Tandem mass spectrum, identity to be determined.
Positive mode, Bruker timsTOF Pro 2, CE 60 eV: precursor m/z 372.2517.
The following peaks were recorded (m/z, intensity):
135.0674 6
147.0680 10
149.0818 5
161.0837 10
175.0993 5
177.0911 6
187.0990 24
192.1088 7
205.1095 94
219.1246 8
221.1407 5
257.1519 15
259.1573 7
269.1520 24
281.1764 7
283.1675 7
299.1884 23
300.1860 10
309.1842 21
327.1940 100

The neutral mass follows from [M+H]+ as 372.2517 - 1.0073 = 371.2444 Da.
Of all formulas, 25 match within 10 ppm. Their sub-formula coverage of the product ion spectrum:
C21H32F3NO +2.2 ppm, 83%
C19H29N7O +2.9 ppm, 93%
C18H33N3O5 +6.5 ppm, 89%
C16H35F2N3O2S +7.1 ppm, 88%
Most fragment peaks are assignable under C19H29N7O, so it is kept (+2.9 ppm, RDBE 9).
My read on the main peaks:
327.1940 C17H23N6O+, loss of dimethylamine or ethylamine (C2H7N)
309.1842 C17H21N6+, loss of C2H9NO
269.1520 C14H17N6+, loss of C5H13NO
257.1519 C13H17N6+, loss of C6H13NO
205.1095 C10H13N4O+, loss of C9H17N3
187.0990 C10H11N4+, loss of C9H19N3O
147.0680 C7H7N4+, loss of C12H23N3O
Assigned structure CN(C)CC1CC(O)CN1c1cc(N2CCC(c3cn[nH]c3)CC2)ncn1; molecular formula C19H29N7O.
